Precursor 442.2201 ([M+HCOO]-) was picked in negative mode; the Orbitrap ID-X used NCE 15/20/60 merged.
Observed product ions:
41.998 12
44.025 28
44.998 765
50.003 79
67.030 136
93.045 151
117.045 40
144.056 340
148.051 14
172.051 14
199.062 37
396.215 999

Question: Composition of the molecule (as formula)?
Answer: C20H27N7O2
Question: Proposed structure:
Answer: O=C(CN1CCN(C(=O)NCc2cccnc2-n2ccnc2)CC1)N1CCCC1
